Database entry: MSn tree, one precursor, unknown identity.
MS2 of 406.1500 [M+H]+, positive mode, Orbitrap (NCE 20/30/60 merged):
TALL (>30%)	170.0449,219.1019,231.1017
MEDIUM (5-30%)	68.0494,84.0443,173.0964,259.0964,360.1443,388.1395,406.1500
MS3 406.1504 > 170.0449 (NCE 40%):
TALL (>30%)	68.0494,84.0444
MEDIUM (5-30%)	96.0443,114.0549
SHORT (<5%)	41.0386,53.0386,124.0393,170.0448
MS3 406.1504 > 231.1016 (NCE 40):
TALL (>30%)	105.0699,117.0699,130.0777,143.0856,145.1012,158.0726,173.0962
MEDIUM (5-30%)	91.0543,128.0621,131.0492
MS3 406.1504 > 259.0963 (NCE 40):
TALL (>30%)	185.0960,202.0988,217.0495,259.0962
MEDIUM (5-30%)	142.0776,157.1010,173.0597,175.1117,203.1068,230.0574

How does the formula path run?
C20H24NO8+ -(C13H16O4)-> C7H8NO4+
C20H24NO8+ -(C6H9NO5)-> C14H15O3+
C20H24NO8+ -(C5H9NO4)-> C15H15O4+
- Anyone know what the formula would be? C20H23NO8
- Connectivity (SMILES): CCCc1cc(=O)oc2c(C)c(OCC(=O)NC(CCC(=O)O)C(=O)O)ccc12
- What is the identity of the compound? EiM07-16914
